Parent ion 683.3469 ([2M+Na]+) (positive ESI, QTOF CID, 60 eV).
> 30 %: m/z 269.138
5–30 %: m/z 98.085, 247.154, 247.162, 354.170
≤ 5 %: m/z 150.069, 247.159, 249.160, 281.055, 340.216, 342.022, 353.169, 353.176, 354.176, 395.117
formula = C16H22N6O2
precursor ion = C32H44N12NaO4+
smiles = Cc1noc(C2CN(C(=O)c3nc(C)c(C)nc3C)CCN2C)n1
name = 2,3,5-trimethyl-6-[4-methyl-3-(3-methyl-1,2,4-oxadiazol-5-yl)piperazine-1-carbonyl]pyrazine
